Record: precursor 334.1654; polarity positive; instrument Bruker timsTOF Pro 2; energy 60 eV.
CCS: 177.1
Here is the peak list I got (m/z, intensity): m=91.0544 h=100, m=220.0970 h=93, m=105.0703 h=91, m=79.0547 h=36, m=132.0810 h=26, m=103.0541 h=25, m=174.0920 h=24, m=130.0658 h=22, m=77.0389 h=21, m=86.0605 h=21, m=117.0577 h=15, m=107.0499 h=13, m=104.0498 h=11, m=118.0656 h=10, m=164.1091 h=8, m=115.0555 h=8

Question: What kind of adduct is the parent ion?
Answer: [M+H]+
Question: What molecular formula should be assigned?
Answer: C18H23NO5
Question: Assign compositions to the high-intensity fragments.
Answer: 220.0970 C12H14NO3+; 105.0703 C8H9+; 91.0544 C7H7+
Question: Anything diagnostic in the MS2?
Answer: 91.0544 = benzyl/tropylium; 77.0389 = phenyl
Question: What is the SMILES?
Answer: O=C(O)C1CN(C(=O)C(OC2CCCC2)c2ccccc2)CCO1
